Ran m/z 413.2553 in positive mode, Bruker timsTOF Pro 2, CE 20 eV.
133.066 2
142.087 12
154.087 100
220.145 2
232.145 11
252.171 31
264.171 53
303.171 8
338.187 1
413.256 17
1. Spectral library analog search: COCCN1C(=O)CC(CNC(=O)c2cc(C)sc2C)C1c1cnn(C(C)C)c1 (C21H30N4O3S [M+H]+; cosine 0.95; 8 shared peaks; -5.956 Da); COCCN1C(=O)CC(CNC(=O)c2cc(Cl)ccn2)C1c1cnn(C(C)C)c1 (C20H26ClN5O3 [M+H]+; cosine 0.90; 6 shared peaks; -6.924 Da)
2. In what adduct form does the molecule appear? [M+H]+
3. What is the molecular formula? C23H32N4O3
4. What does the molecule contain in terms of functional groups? amide, lactam, methoxy, benzene ring, pyrazole
5. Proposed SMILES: COCCN1C(=O)CC(CNC(=O)c2cc(C)cc(C)c2)C1c1cnn(C(C)C)c1
